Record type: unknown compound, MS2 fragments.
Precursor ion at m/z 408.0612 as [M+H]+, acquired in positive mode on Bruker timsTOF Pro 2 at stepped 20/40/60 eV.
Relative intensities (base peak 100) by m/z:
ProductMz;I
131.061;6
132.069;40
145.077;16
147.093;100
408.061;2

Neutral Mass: 407.0529
Fragments: 145.077 C9H9N2+, 132.069 C8H8N2+, 131.061 C8H7N2+
Formula: C18H18ClN3O2S2
Rdbe: 11
Smiles: Cc1ccnc(C(NS(=O)(=O)c2c(C)sc3ccc(Cl)cc23)C2CC2)n1
